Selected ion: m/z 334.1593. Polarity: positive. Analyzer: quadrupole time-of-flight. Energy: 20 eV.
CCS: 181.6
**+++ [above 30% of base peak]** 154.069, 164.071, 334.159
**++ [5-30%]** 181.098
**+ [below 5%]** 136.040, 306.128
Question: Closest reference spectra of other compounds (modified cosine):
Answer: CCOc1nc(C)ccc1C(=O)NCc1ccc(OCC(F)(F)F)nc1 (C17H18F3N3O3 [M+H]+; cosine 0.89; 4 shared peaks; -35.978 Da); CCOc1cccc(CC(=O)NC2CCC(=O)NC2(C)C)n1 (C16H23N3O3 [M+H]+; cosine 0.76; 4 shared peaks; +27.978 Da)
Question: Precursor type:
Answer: [M+H]+
Question: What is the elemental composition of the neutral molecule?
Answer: C17H23N3O2S
Question: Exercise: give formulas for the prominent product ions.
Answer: 306.128 C15H20N3O2S+; 181.098 C9H13N2O2+; 164.071 C9H10NO2+; 154.069 C8H12NS+; 136.040 C7H6NO2+
Question: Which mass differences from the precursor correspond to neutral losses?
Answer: C2H4 (ethylene) to 306.128
Question: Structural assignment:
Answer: CCOc1nc(C)ccc1C(=O)NCCc1nc(CC)c(C)s1
